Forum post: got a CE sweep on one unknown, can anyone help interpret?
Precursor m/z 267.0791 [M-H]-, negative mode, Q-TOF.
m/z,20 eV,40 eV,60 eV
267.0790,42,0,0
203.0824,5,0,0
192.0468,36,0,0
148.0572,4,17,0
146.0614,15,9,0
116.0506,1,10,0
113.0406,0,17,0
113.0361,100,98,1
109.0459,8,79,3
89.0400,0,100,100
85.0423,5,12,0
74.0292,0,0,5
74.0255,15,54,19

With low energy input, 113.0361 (C4H5N2O2-) is the prominent product ion; with high energy input, 89.0400 (C7H5-) is.
Annotated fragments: 192.0468 C10H7FNO2-, 148.0572 C9H7FN-, 146.0614 C9H8NO-, 113.0361 C4H5N2O2-, 109.0459 C7H6F-, 89.0400 C7H5-, 85.0423 C3H5N2O-, 74.0255 C2H4NO2-. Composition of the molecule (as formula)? C12H13FN2O4. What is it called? 2-{2-[(2-fluoro-5-methylphenyl)formamido]acetamido}acetic acid. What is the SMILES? c1(C(=O)NCC(=O)NCC(=O)O)cc(C)ccc1F.
